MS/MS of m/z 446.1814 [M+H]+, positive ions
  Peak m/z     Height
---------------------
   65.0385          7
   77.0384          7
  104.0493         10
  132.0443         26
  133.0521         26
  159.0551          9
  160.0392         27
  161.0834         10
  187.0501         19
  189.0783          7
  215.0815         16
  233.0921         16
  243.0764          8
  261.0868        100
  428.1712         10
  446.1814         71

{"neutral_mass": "445.1750", "candidate_formulas": "C24H23N5O4 (-2.0 ppm), C17H36NO6PS2 (+4.4 ppm), C14H26F3N7O4S (+5.0 ppm); 91 CHNOPSFCl formulas within 5 ppm", "formula": "C24H23N5O4", "neutral_losses": "H2O (water) to 428.1712", "groups": "amide, benzene ring, pyrazole", "smiles": "CCOc1ccc(-n2ccc(=O)c(C(=O)Nc3c(C)n(C)n(-c4ccccc4)c3=O)n2)cc1", "instrument": "Orbitrap ID-X, MSn scans merged into one pseudo-MS2", "collision_energy": "stepped or merged NCE 20/30/40/45/60"}
